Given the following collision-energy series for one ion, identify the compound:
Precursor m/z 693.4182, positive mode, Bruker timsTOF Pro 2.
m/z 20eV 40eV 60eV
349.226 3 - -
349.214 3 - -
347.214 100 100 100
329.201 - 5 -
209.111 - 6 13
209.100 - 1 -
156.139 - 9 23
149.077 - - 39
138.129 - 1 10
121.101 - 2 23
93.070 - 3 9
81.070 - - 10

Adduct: [2M+H]+
Fragments: 156.139 C9H18NO+; 121.101 C9H13+; 81.070 C6H9+
Formula: C20H27FN2O2
Smiles: C1(C)(C)CC2(CO1)CC(NC(=O)NC1CC(c3cccc(F)c3)C1)C2
